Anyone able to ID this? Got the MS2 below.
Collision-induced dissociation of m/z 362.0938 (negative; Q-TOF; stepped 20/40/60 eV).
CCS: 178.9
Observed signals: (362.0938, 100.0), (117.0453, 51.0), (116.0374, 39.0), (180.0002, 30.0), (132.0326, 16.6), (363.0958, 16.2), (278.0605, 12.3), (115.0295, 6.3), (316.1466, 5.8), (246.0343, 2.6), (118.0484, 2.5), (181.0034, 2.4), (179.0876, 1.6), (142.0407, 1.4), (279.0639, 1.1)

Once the [M-H]- adduct is accounted for, M = 362.0938 + 1.0073 = 363.1011 Da.
Q: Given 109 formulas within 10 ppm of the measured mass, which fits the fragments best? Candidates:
C14H15FN7O2P +0.5 ppm, 88%
C12H18FN5O5S -0.5 ppm, 87%
C15H14F5N3O2 +1.3 ppm, 88%
C15H17N5O4S +2.6 ppm, 88%
C13H19F2N5OS2 +3.2 ppm, 88%
Fragment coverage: C15H17N5O4S equals C15H14F5N3O2. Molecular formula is C15H17N5O4S (+2.6 ppm, RDBE 10).
Fragment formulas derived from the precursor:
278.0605 C12H12N3O3S-, loss of C3H4N2O
117.0453 C7H5N2-, loss of C8H11N3O4S
115.0295 C7H3N2-, loss of C8H13N3O4S
Solution: 5-[(2R,4S)-4-methoxy-1-{1H-pyrrolo[2,3-b]pyridine-3-sulfonyl}pyrrolidin-2-yl]-3-methyl-1,2,4-oxadiazole (C15H17N5O4S), SMILES COC1CC(c2nc(C)no2)N(S(=O)(=O)c2c[nH]c3ncccc23)C1.
Caveat: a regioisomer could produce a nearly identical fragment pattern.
